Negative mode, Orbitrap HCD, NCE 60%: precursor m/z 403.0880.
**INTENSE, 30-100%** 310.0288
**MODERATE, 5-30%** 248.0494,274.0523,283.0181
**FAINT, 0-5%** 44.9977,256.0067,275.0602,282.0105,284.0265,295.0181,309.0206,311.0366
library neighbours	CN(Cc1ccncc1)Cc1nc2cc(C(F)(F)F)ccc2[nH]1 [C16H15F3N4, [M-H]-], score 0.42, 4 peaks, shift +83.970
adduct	[M-H]-
candidate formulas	C21H14ClFN6 (+0.1 ppm), C18H23ClF2N2S2 (-1.6 ppm), C21H22ClO4P (+2.1 ppm), C13H20N6O5S2 (+4.0 ppm); 113 CHNOPSFCl formulas within 5 ppm
formula	C21H14ClFN6
fragments	310.0288 C15H6ClFN5-, 283.0181 C14H5ClFN4-, 274.0523 C15H5FN5-
smiles	N#Cc1cnc2cnc(NCc3cccnc3)cc2c1Nc1ccc(F)c(Cl)c1
name	Tpl2 Kinase Inhibitor
